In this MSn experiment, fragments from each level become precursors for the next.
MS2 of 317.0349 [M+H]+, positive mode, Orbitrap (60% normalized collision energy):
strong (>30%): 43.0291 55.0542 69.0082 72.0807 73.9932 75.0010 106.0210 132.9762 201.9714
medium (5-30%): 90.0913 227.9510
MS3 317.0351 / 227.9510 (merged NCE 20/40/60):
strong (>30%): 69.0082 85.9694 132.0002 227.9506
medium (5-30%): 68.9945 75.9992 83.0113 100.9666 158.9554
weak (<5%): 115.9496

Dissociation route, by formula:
C8H12F3N4O2S2+, minus C4H11NO gives C4HF3N3OS2+
FORMULA	C8H11F3N4O2S2
SMILES	CC(CO)CNC(=O)Nc1nnc(SC(F)(F)F)s1
